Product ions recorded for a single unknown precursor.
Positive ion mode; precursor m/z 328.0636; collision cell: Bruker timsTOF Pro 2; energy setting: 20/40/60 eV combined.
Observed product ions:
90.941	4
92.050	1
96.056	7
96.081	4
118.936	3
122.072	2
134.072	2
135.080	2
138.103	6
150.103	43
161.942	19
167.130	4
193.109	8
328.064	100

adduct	[M+H]+
formula	C12H14ClN5O2S
smiles	O=C(NCc1nnc2n1CCCCC2)c1snc(O)c1Cl
